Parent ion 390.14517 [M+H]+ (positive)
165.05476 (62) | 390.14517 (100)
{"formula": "C22H19N3O4", "smiles": "COc1cccc(OC)c1C(=O)NCc1ccc(-c2nc3ncccc3o2)cc1", "instrument": "Orbitrap ID-X", "collision_energy": "20% (normalized)"}
